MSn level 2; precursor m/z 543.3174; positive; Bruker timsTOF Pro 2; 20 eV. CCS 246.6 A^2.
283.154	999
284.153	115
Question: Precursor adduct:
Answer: [2M+Na]+
Question: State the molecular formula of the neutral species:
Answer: C14H20N4O
